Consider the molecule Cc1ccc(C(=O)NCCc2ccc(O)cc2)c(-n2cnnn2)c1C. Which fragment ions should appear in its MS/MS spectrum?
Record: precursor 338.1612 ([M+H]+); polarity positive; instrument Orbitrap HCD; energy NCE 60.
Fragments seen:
Dominant (>30%): [91.0541 [C7H7+] 103.0540 [C8H7+] 118.0650 [C8H8N+] 121.0646 [C8H9O+] 173.0709]
Intermediate (5-30%): [93.0697 [C7H9+] 95.0490 [C6H7O+] 105.0446 116.0494 [C8H6N+] 145.0759 146.0599 [C9H8NO+] 147.0915 190.0973 278.1050 293.1284]
Minor (<5%): [235.0868 249.1024 263.0812 277.0973 291.1128]
